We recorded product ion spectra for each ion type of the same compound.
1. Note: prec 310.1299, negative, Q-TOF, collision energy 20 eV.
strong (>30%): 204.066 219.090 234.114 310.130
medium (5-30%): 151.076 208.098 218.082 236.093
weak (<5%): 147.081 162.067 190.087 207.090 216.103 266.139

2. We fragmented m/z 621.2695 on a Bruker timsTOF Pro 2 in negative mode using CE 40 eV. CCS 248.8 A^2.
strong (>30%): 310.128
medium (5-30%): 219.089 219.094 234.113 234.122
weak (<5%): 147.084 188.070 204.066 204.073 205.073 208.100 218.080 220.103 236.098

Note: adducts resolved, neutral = 311.1372 from 310.1299 as [M-H]-, 311.1384 from 621.2695 as [2M-H]-.
MolecularFormula: C15H21NO6
Peak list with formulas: from the [M-H]- precursor, 234.114 C13H16NO3-, 219.090 C12H13NO3-, 218.082 C12H12NO3-, 208.098 C11H14NO3-, 204.066 C11H10NO3-
Give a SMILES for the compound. COCCN(CC(=O)O)C(=O)c1cc(OC)c(C)c(OC)c1
Identify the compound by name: 2-[1-(3,5-dimethoxy-4-methylphenyl)-N-(2-methoxyethyl)formamido]acetic acid
